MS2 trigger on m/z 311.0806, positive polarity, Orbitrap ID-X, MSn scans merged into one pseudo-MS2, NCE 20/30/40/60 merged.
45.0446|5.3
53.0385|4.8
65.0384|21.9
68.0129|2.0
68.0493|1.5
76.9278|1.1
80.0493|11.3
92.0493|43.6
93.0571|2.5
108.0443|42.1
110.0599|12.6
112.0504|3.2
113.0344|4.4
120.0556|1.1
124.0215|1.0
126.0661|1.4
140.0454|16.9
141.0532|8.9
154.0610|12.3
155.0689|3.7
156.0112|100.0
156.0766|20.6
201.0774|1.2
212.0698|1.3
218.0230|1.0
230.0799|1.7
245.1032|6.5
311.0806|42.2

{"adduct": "[M+H]+", "neutral_mass": "310.0736", "formula": "C12H14N4O4S", "fragments": "156.0766 C6H10N3O2+; 156.0112 C6H6NO2S+; 155.0689 C6H9N3O2+; 154.0610 C6H8N3O2+; 141.0532 C5H7N3O2+; 140.0454 C5H6N3O2+; 112.0504 C4H6N3O+; 92.0493 C6H6N+", "class": "Benzene and substituted derivatives / Benzenesulfonamides", "name": "Sulfadoxine", "smiles": "COc1ncnc(NS(=O)(=O)c2ccc(N)cc2)c1OC"}
